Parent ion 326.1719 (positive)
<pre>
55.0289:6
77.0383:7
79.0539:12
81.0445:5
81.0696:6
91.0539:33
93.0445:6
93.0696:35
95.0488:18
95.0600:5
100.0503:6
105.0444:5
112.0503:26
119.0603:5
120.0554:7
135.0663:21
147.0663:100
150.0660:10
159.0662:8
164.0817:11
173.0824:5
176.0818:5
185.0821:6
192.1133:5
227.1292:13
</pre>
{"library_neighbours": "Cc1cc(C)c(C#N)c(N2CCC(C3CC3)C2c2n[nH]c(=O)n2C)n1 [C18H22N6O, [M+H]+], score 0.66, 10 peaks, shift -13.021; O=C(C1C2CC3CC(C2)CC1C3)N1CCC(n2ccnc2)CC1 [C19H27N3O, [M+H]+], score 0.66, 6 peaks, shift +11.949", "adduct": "[M+H]+", "candidate_formulas": "C21H21F2N (+1.3 ppm), C16H19N7O (-1.5 ppm), C13H28NO6P (-2.5 ppm); 15 CHNOPSFCl formulas within 5 ppm", "formula": "C16H19N7O", "smiles": "Cn1c(C2C(C3CC3)CCN2c2ncnn3cccc23)n[nH]c1=O", "instrument": "Orbitrap ID-X", "collision_energy": "60% (normalized)"}
